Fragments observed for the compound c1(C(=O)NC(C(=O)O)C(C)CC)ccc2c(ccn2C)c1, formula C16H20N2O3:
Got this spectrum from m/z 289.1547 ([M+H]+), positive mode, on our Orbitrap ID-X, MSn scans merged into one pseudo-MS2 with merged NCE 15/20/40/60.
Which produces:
# peak_mz I(rel) Ion
51.023 6.5 C4H3+
53.039 2.2 C4H5+
77.038 31.0 C6H5+
95.049 15.3 C6H7O+
102.046 3.6
103.054 30.3
105.045 4.8
128.049 5.2 C9H6N+
130.065 40.3 C9H8N+
148.076 15.7
158.060 100.0 C10H8NO+
